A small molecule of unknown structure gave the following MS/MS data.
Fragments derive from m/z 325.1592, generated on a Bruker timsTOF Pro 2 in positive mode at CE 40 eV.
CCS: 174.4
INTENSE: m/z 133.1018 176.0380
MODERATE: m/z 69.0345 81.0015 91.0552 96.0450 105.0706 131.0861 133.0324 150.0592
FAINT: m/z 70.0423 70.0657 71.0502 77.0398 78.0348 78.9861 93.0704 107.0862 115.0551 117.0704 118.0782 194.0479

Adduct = [M+H]+
Formula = C16H24N2O3S
Smiles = Cc1cccc(C)c1C(C)NC(=O)N1CCC(S(C)(=O)=O)C1
